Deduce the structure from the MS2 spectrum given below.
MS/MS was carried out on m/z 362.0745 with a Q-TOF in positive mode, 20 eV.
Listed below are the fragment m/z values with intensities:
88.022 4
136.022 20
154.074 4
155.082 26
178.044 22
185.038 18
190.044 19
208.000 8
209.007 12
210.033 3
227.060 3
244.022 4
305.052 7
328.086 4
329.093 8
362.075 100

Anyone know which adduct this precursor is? [M+H]+
Q: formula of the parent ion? C15H16N5O2S2+
Which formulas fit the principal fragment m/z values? 208.000 C8H6N3S2+, 178.044 C8H8N3S+, 155.082 C7H11N2O2+
Top-ranked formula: C15H15N5O2S2
Total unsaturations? 11
Groups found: aniline nitrogen, thioether, benzene ring, pyrimidine
Identify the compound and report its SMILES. n1nc(Nc2ccccc2)sc1SCc1cc(=O)n(C)c(=O)n1C
